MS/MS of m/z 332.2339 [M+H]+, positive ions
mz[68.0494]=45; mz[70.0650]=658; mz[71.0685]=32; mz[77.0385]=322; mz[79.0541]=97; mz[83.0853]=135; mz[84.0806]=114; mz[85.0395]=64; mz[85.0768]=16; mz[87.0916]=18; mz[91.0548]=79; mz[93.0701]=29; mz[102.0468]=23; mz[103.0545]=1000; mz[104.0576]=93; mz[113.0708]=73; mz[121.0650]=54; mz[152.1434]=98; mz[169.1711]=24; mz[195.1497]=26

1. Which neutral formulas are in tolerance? C19H29N3O2 (+2.0 ppm), C9H27F2N9O2 (+3.2 ppm), C14H29F4N3O (+5.9 ppm), C12H26FN9O (+6.6 ppm), C16H30F5N (-9.7 ppm); 13 CHNOPSFCl formulas within 10 ppm
2. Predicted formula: C19H29N3O2
3. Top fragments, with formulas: 152.1434 C10H18N+, 103.0545 C8H7+, 91.0548 C7H7+, 84.0806 C5H10N+, 83.0853 C6H11+, 79.0541 C6H7+, 77.0385 C6H5+, 70.0650 C4H8N+
4. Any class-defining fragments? 91.0548 = benzyl/tropylium; 77.0385 = phenyl; 70.0650 = pyrrolinium (proline/pyrrolidine immonium)
5. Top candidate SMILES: O=C(NC1CCN(CC2CCCC2)C1)NC(CO)c1ccccc1
6. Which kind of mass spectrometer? Bruker timsTOF Pro 2
7. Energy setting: 60 eV
8. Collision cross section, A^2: 185.8
